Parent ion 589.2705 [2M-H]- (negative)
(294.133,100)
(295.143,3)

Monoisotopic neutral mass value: 295.1395
State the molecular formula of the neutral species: C13H20F3NO3
Determine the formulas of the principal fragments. 294.133 C13H19F3NO3-
MS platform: Bruker timsTOF Pro 2
Collision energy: 20 eV
Collision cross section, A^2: 231.7
